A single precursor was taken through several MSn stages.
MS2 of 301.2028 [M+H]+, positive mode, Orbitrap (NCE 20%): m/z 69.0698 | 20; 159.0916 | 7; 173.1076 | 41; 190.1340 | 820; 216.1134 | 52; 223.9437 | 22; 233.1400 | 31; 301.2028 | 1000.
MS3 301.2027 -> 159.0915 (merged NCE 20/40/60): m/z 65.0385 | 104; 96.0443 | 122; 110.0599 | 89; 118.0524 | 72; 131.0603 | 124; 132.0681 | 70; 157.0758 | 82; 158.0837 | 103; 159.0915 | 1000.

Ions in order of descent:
C17H25N4O+ -(C7H14N2O)-> C10H11N2+
{"formula": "C17H24N4O", "smiles": "CC(NC(=O)N1Cc2cccnc2N2CCCC2C1)C1CC1"}
